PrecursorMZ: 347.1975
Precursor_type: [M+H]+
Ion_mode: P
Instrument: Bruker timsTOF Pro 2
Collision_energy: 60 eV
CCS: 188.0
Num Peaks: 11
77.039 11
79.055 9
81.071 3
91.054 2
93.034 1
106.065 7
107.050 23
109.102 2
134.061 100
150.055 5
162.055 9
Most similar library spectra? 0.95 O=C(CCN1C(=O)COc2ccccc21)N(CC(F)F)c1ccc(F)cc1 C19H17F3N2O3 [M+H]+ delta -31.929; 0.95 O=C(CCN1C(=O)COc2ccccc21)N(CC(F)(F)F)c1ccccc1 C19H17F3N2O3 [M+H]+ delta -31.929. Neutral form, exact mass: 346.1893. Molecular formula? C19H26N2O4. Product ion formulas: 162.055 C9H8NO2+; 134.061 C8H8NO+; 107.050 C7H7O+; 79.055 C6H7+; 77.039 C6H5+. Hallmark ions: 77.039 = phenyl. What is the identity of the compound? 3-(3-oxo-3,4-dihydro-2H-1,4-benzoxazin-4-yl)-N-[2-(propan-2-yl)oxan-4-yl]propanamide. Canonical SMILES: CC(C)C1CC(NC(=O)CCN2C(=O)COc3ccccc32)CCO1.
